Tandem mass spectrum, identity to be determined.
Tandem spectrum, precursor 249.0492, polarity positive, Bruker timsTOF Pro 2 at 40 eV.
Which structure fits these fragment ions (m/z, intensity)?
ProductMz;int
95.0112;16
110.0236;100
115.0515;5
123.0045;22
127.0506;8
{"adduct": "[M+H-H2O]+", "formula": "C9H9F3N2O4", "groups": "carboxylic acid, amide, trifluoromethyl", "smiles": "Cc1cc(C(=O)NC(CC(=O)O)C(F)(F)F)no1", "name": "4,4,4-trifluoro-3-[(5-methyl-1,2-oxazol-3-yl)formamido]butanoic acid"}
